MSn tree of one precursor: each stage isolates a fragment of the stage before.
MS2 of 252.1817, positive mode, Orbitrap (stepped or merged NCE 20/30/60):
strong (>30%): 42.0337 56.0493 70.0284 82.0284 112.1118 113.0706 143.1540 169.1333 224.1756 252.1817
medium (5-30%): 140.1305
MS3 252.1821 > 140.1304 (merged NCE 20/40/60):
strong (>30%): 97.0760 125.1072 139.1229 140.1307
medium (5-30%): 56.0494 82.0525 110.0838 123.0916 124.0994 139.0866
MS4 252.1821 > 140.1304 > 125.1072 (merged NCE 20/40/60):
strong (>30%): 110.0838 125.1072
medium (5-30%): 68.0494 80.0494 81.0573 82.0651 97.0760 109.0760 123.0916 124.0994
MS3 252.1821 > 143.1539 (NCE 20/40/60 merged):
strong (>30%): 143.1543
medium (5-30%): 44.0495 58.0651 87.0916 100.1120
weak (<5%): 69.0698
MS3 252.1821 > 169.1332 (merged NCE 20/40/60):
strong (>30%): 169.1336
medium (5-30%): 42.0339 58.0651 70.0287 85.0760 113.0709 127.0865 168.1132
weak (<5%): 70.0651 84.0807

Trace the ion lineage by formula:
C12H22N5O+ -(C4H6N3O)-> C8H16N2+ -(CH3)-> C7H13N2+
C12H22N5O+ -(C4H3N3O)-> C8H19N2+
C12H22N5O+ -(C3H5N3)-> C9H17N2O+
Q: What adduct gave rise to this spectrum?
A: [M+H]+
Q: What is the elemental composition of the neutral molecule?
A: C12H21N5O
Q: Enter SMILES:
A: CC(C)C1CN(C)CCN1C(=O)c1cnnn1C
